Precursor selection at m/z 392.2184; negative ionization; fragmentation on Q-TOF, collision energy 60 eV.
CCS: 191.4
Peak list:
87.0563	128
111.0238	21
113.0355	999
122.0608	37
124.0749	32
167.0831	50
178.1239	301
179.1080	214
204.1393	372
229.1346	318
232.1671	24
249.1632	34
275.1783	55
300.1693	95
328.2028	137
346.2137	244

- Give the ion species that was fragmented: [M+HCOO]-
- Which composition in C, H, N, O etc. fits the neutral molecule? C19H29N3O3
- Give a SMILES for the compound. CC(NC(=O)C1CCCN1C(=O)C12CC3CC(CC(C3)C1)C2)C(N)=O
- Proper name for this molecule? 2-{[1-(adamantane-1-carbonyl)pyrrolidin-2-yl]formamido}propanamide
